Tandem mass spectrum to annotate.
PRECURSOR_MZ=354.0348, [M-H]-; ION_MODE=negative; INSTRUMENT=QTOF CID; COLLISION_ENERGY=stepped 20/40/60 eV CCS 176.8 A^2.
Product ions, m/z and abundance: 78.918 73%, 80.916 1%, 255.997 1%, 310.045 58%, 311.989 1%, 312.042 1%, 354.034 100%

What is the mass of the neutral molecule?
355.0419
Assign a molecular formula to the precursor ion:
C15H17BrNO4-
Which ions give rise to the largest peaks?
310.045 C14H17BrNO2-, 78.918 Br-
Peak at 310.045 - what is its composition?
C14H17BrNO2-
Which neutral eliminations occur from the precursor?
CO2 (carbon dioxide) to 310.045
List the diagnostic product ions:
78.918 = bromide
Which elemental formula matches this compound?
C15H18BrNO4
Anyone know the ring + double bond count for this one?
7
What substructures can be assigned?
carboxylic acid; amide; benzene ring; pyrrolidine; aryl bromide
Proposed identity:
1-[3-bromo-5-(propan-2-yloxy)benzoyl]pyrrolidine-3-carboxylic acid
Enter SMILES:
CC(C)Oc1cc(Br)cc(C(=O)N2CCC(C(=O)O)C2)c1
